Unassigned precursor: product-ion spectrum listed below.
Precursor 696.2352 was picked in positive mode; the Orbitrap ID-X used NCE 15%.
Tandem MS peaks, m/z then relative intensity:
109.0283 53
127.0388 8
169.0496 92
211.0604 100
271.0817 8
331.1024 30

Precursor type [M+NH4]+; M(neutral) = 696.2352 - 18.0338 = 678.2014 Da.
The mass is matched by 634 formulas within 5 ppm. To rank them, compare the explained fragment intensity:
C38H31FN2O9 0.0 ppm, 100%
C42H26N6O4 -0.3 ppm, 100%
C29H42O14S2 -0.3 ppm, 100%
C28H38O19 +1.0 ppm, 100%
Tied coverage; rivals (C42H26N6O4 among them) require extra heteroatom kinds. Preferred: C28H38O19, +1.0 ppm, RDBE 10.
Product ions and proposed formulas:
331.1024 C14H19O9+, loss of C14H23NO10
271.0817 C12H15O7+, loss of C16H27NO12
211.0604 C10H11O5+, loss of C18H31NO14
169.0496 C8H9O4+, loss of C20H33NO15
127.0388 C6H7O3+, loss of C22H35NO16
109.0283 C6H5O2+, loss of C22H37NO17
Here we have Sucrose octaacetate, C28H38O19, whose SMILES is CC(=O)OCC1OC(OC2(COC(C)=O)OC(COC(C)=O)C(OC(C)=O)C2OC(C)=O)C(OC(C)=O)C(OC(C)=O)C1OC(C)=O.
Predicted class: Organooxygen compounds / Carbohydrates and carbohydrate conjugates
What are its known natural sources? Planchonella vitiensis
